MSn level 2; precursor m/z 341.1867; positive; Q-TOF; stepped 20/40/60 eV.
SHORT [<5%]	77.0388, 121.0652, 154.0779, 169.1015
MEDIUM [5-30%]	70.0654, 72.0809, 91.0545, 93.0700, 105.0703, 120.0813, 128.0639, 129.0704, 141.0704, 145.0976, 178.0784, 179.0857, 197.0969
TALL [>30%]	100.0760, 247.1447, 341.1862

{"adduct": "[M+H]+", "precursor_ion": "C20H25N2O3+", "fragments": "247.1447 C14H19N2O2+, 179.0857 C14H11+, 120.0813 C8H10N+, 105.0703 C8H9+, 100.0760 C5H10NO+, 91.0545 C7H7+, 72.0809 C4H10N+, 70.0654 C4H8N+", "formula": "C20H24N2O3", "rdbe": "10", "smiles": "c1cccc(OCc2ccccc2CNC(=O)C2CN(C)CCO2)c1", "name": "4-methyl-N-{[2-(phenoxymethyl)phenyl]methyl}morpholine-2-carboxamide"}
